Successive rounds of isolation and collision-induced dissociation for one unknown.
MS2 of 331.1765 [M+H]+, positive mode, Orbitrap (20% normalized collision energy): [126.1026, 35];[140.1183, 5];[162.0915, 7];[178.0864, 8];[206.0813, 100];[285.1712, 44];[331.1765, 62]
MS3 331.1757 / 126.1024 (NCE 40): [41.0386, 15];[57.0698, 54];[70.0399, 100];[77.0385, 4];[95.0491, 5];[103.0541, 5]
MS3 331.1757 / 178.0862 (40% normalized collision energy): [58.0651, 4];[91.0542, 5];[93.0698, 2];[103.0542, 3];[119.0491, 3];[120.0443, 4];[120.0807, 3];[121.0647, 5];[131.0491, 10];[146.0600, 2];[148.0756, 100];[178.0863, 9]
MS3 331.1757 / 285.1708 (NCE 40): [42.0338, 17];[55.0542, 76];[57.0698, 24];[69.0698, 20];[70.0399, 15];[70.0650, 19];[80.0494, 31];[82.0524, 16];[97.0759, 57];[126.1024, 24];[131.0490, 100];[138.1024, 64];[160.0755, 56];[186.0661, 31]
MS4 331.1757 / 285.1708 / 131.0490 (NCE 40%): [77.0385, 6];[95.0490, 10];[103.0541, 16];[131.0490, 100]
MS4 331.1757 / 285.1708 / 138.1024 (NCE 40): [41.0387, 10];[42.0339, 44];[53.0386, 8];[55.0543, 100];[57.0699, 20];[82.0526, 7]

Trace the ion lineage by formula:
C17H23N4O3+, minus C11H11NO3 gives C6H12N3+
C17H23N4O3+, minus C7H11N3O gives C10H12NO2+
C17H23N4O3+, minus CH2O2 gives C16H21N4O+, minus C7H14N4 gives C9H7O+
C17H23N4O3+, minus CH2O2 gives C16H21N4O+, minus C9H9NO gives C7H12N3+
What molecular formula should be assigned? C17H22N4O3
SMILES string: CC(C)Cn1ncnc1CN1CCOc2ccccc2C1C(=O)O
